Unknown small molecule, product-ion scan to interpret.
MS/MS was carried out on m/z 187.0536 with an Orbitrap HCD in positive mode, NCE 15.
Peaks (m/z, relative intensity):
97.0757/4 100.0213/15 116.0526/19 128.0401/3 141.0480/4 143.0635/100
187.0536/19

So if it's [M+H]+, the molecule itself is 187.0536 - 1.0073 = 186.0463 Da.
Entry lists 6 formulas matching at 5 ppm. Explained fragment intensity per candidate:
C7H10N2O2S +0.1 ppm, 100%
C6H12ClFO3 +2.3 ppm, 3%
C7H7F5 -2.5 ppm, 0%
C15H6 -3.4 ppm, 0%
Assigning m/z 143.0635 as C6H11N2S+ works for C7H10N2O2S; the same peak has no subformula in C6H12ClFO3.
Top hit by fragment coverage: C7H10N2O2S [+0.1 ppm, RDBE 4]
Key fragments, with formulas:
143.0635 C6H11N2S+, loss of carbon dioxide (CO2)
141.0480 C6H9N2S+, loss of formic acid (or H2O + CO) (CH2O2)
100.0213 C4H6NS+, loss of C3H5NO2
Fragment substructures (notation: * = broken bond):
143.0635 *C(c1cscn1)N(C)C
141.0480 *C(c1cscn1)N(C)C
100.0213 *C(*)c1cscn1
Match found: C7H10N2O2S / CN(C)C(C(=O)O)c1cscn1
